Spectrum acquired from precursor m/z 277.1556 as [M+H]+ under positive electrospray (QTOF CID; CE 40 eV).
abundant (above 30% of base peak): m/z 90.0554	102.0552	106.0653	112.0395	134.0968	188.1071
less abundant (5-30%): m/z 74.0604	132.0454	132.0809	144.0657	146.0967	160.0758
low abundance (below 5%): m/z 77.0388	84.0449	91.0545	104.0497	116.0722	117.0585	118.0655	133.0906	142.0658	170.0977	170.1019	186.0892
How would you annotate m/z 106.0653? C7H8N+. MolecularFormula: C15H20N2O3. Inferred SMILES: COCC(=O)NCCC(=O)N1CCCc2ccccc21.
